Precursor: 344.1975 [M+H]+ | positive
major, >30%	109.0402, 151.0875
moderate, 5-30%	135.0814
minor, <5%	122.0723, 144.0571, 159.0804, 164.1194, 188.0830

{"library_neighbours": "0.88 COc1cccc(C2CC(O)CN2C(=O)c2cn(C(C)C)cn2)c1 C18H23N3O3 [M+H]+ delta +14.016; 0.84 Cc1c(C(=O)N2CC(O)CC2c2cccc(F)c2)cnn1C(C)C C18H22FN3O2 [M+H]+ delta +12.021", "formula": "C19H25N3O3", "fragments": "151.0875 C8H11N2O+, 135.0814 C9H11O+, 109.0402 C5H5N2O+", "smiles": "COc1cccc(C2CC(O)CN2C(=O)c2cnn(C(C)C)c2C)c1", "name": "5-(3-methoxyphenyl)-1-[5-methyl-1-(propan-2-yl)-1H-pyrazole-4-carbonyl]pyrrolidin-3-ol", "instrument": "Bruker timsTOF Pro 2", "collision_energy": "40 eV", "ccs": "186.3"}
